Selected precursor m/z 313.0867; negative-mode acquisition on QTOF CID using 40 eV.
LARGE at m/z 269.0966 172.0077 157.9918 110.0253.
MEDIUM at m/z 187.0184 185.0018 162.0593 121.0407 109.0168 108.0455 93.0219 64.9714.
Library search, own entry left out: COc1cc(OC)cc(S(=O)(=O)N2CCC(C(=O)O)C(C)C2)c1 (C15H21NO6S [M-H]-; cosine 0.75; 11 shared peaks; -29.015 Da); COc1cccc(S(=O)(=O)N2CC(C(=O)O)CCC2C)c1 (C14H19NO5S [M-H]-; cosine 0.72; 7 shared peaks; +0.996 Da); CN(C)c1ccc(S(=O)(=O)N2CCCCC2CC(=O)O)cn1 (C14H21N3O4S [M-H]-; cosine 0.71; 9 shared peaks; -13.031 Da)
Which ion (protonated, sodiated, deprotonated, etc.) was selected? [M-H]-
Formulas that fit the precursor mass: C13H18N2O5S (+1.1 ppm), C13H16ClFN4O2 (-1.9 ppm), C14H19FN2OS2 (+5.4 ppm); 63 CHNOPSFCl formulas within 10 ppm
What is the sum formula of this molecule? C13H18N2O5S
Fragment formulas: 269.0966 C12H17N2O3S-, 172.0077 C6H6NO3S-, 157.9918 C5H4NO3S-
What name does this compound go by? 2-{1-[(5-methoxypyridin-3-yl)sulfonyl]piperidin-2-yl}acetic acid
Structure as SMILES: COc1cncc(S(=O)(=O)N2CCCCC2CC(=O)O)c1
